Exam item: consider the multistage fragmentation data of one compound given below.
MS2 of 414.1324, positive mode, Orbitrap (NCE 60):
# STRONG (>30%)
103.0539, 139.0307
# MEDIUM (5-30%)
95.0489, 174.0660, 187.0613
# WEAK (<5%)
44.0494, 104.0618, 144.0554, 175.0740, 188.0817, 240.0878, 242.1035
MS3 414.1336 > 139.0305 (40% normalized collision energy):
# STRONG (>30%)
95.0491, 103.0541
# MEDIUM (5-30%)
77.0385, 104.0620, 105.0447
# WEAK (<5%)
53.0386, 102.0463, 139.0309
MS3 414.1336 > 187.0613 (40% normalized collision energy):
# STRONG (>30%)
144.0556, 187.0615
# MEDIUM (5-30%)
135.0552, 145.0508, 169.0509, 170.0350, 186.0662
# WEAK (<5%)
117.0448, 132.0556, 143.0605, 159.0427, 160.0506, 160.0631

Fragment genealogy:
C20H21ClN5O3+ -(C12H13N5O3)-> C8H8Cl+
C20H21ClN5O3+ -(C11H14ClNO2)-> C9H7N4O+
Question: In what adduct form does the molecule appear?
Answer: [M+H]+
Question: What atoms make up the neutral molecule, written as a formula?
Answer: C20H20ClN5O3
Question: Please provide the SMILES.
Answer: n1c[nH]c(=O)c2cc([N+](=O)[O-])c(N3CCN(C(C)c4ccccc4Cl)CC3)cc12
